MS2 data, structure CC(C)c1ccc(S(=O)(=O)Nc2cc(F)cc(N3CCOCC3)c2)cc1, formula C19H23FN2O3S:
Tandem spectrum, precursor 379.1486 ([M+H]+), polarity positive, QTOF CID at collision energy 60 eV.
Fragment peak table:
169.0905 999
151.0676 763 C8H8FN2+
165.0832 588 C9H10FN2+
111.0491 575
112.0568 462 C6H7FN+
168.0830 443 C9H11FNO+
124.0565 441 C7H7FN+
139.0745 406
137.0534 376
152.0758 375
138.0723 355 C8H9FN+
125.0644 291
138.0594 285
196.1012 280
110.0414 202 C6H5FN+
154.0686 158 C8H12NS+
195.0936 150 C10H12FN2O+
91.0555 148
150.0633 145
131.0613 145
CCS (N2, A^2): 197.9
